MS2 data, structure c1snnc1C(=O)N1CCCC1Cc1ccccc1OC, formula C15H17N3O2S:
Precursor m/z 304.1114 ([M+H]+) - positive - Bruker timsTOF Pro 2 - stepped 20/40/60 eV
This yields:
84.975 : 10,
91.055 : 92 "C7H7+",
93.070 : 8 "C7H9+",
112.981 : 10 "C3HN2OS+",
121.065 : 100 "C8H9O+",
142.007 : 27 "C4H4N3OS+",
147.080 : 7 "C10H11O+",
175.112 : 51 "C12H15O+",
190.123 : 10 "C12H16NO+",
196.054 : 19 "C8H10N3OS+",
276.106 : 5,
304.112 : 26 "C15H18N3O2S+"
